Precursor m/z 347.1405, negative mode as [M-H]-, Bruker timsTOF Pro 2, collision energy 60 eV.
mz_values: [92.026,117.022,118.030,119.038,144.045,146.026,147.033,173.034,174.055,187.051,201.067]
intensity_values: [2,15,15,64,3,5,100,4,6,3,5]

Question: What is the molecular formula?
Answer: C21H20N2O3
Question: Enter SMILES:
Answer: O=C1COc2ccc(C(=O)N(C3CC3)C3CCc4ccccc43)cc2N1
